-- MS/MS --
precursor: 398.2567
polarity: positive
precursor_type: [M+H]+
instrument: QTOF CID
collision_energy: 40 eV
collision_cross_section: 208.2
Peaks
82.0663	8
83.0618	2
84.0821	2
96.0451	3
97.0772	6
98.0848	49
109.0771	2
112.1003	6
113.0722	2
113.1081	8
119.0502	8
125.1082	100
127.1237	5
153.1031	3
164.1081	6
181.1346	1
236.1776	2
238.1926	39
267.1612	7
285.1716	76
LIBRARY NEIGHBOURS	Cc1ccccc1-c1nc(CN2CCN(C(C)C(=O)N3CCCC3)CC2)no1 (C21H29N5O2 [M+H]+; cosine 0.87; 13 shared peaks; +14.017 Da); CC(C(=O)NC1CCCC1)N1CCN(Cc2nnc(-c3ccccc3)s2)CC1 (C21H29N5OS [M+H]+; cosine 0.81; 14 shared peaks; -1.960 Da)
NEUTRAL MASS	397.2478
FORMULA	C22H31N5O2
RDBE	10
SMILES	Cc1ccccc1-c1nc(CN2CCN(C(C)C(=O)NC3CCCC3)CC2)no1
NAME	N-cyclopentyl-2-(4-{[5-(2-methylphenyl)-1,2,4-oxadiazol-3-yl]methyl}piperazin-1-yl)propanamide
